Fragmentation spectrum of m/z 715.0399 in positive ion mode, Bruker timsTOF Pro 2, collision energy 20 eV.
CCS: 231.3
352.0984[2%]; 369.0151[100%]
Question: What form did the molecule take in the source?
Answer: [2M+Na]+
Question: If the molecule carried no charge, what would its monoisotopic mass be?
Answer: 346.0257
Question: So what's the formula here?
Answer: C13H12F2N2O3S2
